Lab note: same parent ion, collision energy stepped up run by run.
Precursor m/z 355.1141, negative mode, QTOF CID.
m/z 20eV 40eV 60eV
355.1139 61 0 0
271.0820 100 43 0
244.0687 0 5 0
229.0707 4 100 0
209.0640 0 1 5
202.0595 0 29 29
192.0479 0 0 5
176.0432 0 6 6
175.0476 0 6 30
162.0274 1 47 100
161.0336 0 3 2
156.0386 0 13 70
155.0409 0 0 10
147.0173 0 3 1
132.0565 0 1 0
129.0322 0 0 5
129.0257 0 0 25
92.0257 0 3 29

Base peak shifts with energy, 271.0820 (C11H10F3N4O-) first, then 162.0274 (C5H3F3N3-) at the top of the ramp.
{"adduct": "[M-H]-", "fragments": "271.0820 C11H10F3N4O-, 229.0707 C9H8F3N4-, 202.0595 C8H7F3N3-, 175.0476 C7H6F3N2-, 162.0274 C5H3F3N3-, 155.0409 C7H5F2N2-, 129.0257 C5H3F2N2-, 92.0257 C4H2N3-", "formula": "C14H15F3N6O2", "smiles": "CC(=O)NC1(c2nc(C)no2)CCN(c2nccc(C(F)(F)F)n2)C1"}
